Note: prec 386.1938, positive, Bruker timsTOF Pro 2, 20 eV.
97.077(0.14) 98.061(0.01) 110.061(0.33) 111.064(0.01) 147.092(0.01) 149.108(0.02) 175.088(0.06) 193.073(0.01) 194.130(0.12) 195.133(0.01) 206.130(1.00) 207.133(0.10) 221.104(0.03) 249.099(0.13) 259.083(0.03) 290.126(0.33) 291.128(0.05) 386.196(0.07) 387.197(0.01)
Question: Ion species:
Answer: [M+H]+
Question: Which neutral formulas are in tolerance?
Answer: C15H32NO8P (-0.1 ppm), C18H23N7O3 (+0.7 ppm), C15H29F2N3O4S (+4.8 ppm), C16H33Cl2N3O3 (-8.8 ppm); 66 CHNOPSFCl formulas within 10 ppm
Question: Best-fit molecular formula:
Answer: C18H23N7O3
Question: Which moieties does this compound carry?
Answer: lactam; nitrile; pyrazole; pyrimidine
Question: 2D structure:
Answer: Cc1c(C2C(CNc3c(C#N)c(=O)n(C)c(=O)n3C)CC(=O)N2C)cnn1C
